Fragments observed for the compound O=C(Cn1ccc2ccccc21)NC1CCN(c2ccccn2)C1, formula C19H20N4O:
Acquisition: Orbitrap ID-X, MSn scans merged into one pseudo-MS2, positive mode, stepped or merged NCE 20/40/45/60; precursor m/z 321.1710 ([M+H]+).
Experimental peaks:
peaks = [(51.023, 7, "C4H3+"), (53.039, 5, "C4H5+"), (77.038, 19, "C6H5+"), (78.034, 5, "C5H4N+"), (95.049, 34, "C6H7O+"), (96.044, 8, "C5H6NO+"), (102.046, 3), (103.054, 29), (105.045, 10, "C6H5N2+"), (107.060, 9, "C6H7N2+"), (119.060, 2, "C7H7N2+"), (128.049, 3, "C9H6N+"), (130.065, 96, "C9H8N+"), (131.060, 4, "C8H7N2+"), (132.068, 3, "C8H8N2+"), (145.076, 7, "C9H9N2+"), (147.091, 21, "C9H11N2+"), (164.118, 2, "C9H14N3+"), (321.171, 100, "C19H21N4O+")]
